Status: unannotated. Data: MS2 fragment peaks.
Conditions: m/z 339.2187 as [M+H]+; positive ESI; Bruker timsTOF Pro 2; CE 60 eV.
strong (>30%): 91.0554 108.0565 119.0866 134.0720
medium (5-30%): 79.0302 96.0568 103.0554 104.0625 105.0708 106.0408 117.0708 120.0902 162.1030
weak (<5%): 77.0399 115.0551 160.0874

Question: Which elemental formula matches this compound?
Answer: C20H26N4O
Question: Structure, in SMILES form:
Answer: Cc1ccccc1C(C)CC(=O)NC1CCN(c2ncccn2)CC1
